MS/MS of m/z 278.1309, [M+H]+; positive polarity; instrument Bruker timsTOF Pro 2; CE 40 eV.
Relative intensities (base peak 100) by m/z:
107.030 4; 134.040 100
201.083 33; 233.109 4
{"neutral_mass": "277.1227", "fragments": "233.109 C13H14FN2O+; 201.083 C12H10FN2+; 134.040 C8H5FN+; 107.030 C7H4F+", "formula": "C14H16FN3O2", "groups": "amide, methoxy, tertiary amine, nitrile, benzene ring, pyrrolidine, aryl fluoride", "smiles": "COC1CC(C(N)=O)N(Cc2cc(C#N)ccc2F)C1", "name": "(2S,4S)-1-[(5-cyano-2-fluorophenyl)methyl]-4-methoxypyrrolidine-2-carboxamide"}
